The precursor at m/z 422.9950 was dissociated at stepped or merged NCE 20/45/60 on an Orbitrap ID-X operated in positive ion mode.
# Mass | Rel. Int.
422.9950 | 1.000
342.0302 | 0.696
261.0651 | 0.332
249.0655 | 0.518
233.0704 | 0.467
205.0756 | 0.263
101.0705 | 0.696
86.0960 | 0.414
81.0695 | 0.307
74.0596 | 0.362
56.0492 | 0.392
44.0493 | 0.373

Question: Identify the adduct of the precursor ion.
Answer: [M+H]+
Question: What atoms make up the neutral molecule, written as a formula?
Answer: C16H10N2O8S2
Question: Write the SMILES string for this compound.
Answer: O=C1C(c2[nH]c3ccc(S(=O)(=O)O)cc3c2O)=Nc2ccc(S(=O)(=O)O)cc21
Question: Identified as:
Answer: Indigotindisulfonic acid
